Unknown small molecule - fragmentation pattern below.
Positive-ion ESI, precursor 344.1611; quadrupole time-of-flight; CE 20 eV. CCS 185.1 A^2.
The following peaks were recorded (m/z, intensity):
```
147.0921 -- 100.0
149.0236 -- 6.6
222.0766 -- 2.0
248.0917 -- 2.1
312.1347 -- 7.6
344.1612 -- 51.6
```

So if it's [M+H]+, the molecule itself is 344.1611 - 1.0073 = 343.1538 Da.
There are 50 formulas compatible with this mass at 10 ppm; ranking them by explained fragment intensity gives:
C11H21N9O2S -0.2 ppm, 100%
C18H21N3O4 +1.8 ppm, 100%
C13H22ClN7O2 +4.3 ppm, 100%
C12H22N7O3P +4.8 ppm, 100%
C11H18FN9O3 +6.3 ppm, 100%
Fragment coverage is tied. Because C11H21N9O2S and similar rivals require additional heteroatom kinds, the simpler C18H21N3O4 is chosen (+1.8 ppm; RDBE 10).
Product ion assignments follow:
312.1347 C17H18N3O3+, loss of methanol (CH4O)
149.0236 C8H5O3+, loss of C10H17N3O
147.0921 C9H11N2+, loss of C9H11NO4
Proposed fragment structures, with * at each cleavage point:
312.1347 *C1CC(c2nc(C)c(C)[nH]2)N(C(=O)c2ccc3c(c2)OCO3)C1
149.0236 *C(=O)c1ccc2c(c1)OCO2
These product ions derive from COC1CC(c2nc(C)c(C)[nH]2)N(C(=O)c2ccc3c(c2)OCO3)C1, molecular formula C18H21N3O4.
